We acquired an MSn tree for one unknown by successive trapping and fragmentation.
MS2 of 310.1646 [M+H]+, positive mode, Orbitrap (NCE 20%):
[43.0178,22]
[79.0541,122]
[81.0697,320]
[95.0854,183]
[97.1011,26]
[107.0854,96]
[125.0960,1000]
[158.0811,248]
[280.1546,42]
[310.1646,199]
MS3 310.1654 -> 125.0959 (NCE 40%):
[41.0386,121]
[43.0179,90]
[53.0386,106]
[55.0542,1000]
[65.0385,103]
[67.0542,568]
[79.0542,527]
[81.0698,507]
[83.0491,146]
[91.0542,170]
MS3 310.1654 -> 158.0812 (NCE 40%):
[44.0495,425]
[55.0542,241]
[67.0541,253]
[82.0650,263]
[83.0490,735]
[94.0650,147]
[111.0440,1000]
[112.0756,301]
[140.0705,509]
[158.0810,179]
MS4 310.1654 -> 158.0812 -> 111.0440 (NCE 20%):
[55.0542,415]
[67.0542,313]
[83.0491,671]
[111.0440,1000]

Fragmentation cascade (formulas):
C16H24NO5+ -(C8H11NO4)-> C8H13O+
C16H24NO5+ -(C9H12O2)-> C7H12NO3+ -(CH5NO)-> C6H7O2+
FORMULA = C16H23NO5
SMILES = O=C(O)C12COCC1CN(C(=O)C1(C3CC3)CCOCC1)C2
